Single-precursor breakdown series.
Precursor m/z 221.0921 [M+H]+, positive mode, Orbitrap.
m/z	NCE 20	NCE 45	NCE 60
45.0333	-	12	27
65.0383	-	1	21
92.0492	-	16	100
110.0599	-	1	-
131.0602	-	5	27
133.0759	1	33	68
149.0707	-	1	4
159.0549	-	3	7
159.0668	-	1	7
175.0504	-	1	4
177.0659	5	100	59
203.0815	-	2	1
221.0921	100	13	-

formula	C11H12N2O3
smiles	Cc1nc2cc(C(=O)O)ccc2n1CCO
